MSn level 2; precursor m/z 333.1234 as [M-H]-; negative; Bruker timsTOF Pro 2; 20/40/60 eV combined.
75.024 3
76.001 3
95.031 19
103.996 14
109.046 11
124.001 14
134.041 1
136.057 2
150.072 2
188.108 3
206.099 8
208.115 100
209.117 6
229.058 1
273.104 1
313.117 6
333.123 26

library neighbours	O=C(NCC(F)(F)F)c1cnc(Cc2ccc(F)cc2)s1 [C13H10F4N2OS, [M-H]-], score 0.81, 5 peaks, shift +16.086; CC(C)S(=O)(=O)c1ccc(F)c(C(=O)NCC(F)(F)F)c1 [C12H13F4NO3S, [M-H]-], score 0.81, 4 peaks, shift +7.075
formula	C15H18F4N2O2
precursor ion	C15H17F4N2O2-
fragments	208.115 C12H15FNO-; 124.001 C3HF3NO-; 95.031 C6H4F-
smiles	O=C(NCC(F)(F)F)N(Cc1cccc(F)c1)CC1CCCO1
name	1-[(3-fluorophenyl)methyl]-1-[(oxolan-2-yl)methyl]-3-(2,2,2-trifluoroethyl)urea
